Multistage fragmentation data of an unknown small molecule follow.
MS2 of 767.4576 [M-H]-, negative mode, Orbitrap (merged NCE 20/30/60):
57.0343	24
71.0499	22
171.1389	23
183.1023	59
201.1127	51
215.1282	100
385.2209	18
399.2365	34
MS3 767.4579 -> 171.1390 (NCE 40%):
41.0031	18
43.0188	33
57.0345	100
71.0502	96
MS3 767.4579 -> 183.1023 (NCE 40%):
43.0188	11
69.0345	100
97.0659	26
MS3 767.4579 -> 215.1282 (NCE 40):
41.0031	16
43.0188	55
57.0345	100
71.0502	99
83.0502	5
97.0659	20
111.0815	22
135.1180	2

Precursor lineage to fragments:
C41H67O13- -(C31H48O11)-> C10H19O2-
C41H67O13- -(C31H52O10)-> C10H15O3-
C41H67O13- -(C30H48O9)-> C11H19O4-
{"formula": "C41H68O13", "smiles": "CCC(O)CC1CCC(C(C)C(=O)OC(C)CC2CCC(C(C)C(=O)OC(C)CC3CCC(C(C)C(=O)OC(C)CC4CCC(C(C)C(=O)O)O4)O3)O2)O1"}
